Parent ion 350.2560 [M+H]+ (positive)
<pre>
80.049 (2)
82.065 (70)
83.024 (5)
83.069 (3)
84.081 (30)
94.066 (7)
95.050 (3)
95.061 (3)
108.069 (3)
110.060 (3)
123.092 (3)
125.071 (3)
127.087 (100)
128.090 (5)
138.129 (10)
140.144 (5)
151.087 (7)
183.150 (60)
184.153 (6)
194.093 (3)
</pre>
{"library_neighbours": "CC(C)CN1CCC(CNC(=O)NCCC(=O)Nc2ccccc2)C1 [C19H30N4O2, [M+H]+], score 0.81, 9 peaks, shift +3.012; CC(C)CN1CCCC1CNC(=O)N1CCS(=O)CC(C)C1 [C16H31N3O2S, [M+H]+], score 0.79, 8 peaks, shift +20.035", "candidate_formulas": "C18H31N5O2 (+2.7 ppm), C13H32ClN9 (+5.2 ppm), C17H35NO6 (+6.5 ppm), C13H29F2N9 (-7.7 ppm), C16H30F3N5 (+9.7 ppm); 11 CHNOPSFCl formulas within 10 ppm", "formula": "C18H31N5O2", "precursor_ion": "C18H32N5O2+", "fragments": "183.150 C10H19N2O+; 127.087 C6H11N2O+; 82.065 C5H8N+", "smiles": "C(NC(=O)N1CCC(c2nc(C)no2)CC1)C1CCN(CC(C)C)C1", "name": "4-(3-methyl-1,2,4-oxadiazol-5-yl)-N-{[1-(2-methylpropyl)pyrrolidin-3-yl]methyl}piperidine-1-carboxamide", "instrument": "Bruker timsTOF Pro 2", "collision_energy": "60 eV", "ccs": "185.8"}
